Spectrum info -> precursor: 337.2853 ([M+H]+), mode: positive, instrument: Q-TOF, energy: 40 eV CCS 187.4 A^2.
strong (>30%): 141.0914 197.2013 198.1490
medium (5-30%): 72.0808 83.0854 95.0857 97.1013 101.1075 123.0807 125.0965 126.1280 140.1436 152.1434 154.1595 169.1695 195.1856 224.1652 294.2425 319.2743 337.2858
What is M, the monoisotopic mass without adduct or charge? 336.2777. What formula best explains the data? C20H36N2O2. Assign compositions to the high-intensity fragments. 198.1490 C11H20NO2+, 197.2013 C12H25N2+, 141.0914 C8H13O2+. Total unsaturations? 4. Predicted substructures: amide; tertiary amine. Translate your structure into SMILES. CCC1CC(C(=O)N2CCCN(CC3CCCCC3)CC2)CCO1.
